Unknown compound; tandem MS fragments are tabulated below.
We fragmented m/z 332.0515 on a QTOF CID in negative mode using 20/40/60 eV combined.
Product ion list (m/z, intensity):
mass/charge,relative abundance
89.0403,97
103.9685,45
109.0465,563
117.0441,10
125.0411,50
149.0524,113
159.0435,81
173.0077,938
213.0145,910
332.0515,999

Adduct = [M-H]-
Neutral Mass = 333.0583
Precursor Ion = C15H11FN3O3S-
Fragments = 173.0077 C7H6FO2S-, 109.0465 C7H6F-
Formula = C15H12FN3O3S
Rdbe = 11
Groups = aniline nitrogen, sulfonamide, benzene ring, aryl fluoride
Smiles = Cc1cc(F)cc(S(=O)(=O)Nc2nnc(-c3ccccc3)o2)c1
